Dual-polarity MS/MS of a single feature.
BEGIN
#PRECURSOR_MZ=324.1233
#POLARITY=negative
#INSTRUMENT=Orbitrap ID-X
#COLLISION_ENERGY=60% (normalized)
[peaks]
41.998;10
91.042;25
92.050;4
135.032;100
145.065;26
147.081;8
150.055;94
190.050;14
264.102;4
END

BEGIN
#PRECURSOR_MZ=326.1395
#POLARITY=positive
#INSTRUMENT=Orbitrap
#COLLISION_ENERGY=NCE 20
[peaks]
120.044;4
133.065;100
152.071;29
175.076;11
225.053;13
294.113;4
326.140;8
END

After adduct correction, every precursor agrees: 325.1306 from 324.1233 as [M-H]-; 325.1322 from 326.1395 as [M+H]+.
formula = C19H19NO4
fragments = from the [M+H]+ precursor, 294.113 C18H16NO3+; 175.076 C11H11O2+; 152.071 C8H10NO2+; 133.065 C9H9O+; 120.044 C7H6NO+
smiles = COC(=O)c1ccc(NC(=O)CCc2ccc3c(c2)CCO3)cc1
